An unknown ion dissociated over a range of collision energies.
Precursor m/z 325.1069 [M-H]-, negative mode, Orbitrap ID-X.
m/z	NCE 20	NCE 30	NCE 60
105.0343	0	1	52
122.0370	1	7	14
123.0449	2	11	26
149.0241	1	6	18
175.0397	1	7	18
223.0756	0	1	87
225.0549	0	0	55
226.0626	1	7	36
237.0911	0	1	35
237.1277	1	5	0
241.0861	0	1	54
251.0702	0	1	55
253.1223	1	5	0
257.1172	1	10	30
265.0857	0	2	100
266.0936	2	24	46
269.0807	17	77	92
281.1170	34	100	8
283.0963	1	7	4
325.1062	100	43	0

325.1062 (C19H17O5-) rules the low-energy spectrum, and 265.0857 (C17H13O3-) rules the high-energy one.
Q: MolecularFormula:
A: C19H18O5
Q: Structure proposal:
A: CC=C(C)c1cc(O)c(C)c2c1Oc1cc(O)cc(C)c1C(=O)O2
Q: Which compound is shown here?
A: Unguinol
